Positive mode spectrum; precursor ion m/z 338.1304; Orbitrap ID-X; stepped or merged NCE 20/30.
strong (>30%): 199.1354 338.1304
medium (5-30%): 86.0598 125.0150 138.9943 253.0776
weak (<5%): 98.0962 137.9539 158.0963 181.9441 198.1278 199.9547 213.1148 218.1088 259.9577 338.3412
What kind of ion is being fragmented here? [M+H]+
Formula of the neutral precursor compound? C21H20ClNO
SMILES: O=C(C1=C(N2CCCC2)CCc2ccccc21)c1ccccc1Cl
Assigned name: (2-chlorophenyl)[2-(1-pyrrolidinyl)-3,4-dihydro-1-naphthalenyl]methanone
